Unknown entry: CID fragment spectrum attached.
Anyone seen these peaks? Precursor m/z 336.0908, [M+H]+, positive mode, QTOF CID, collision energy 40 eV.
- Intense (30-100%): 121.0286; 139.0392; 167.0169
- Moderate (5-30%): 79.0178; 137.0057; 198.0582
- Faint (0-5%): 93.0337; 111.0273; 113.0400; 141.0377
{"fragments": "167.0169 C8H7O2S+, 139.0392 C7H7O3+, 137.0057 C7H5OS+, 121.0286 C7H5O2+, 79.0178 C5H3O+", "formula": "C16H17NO5S", "groups": "carboxylic acid; amide; furan; thiophene", "smiles": "Cc1oc(CN(C)C(=O)c2cc3c(s2)CCOC3)cc1C(=O)O"}
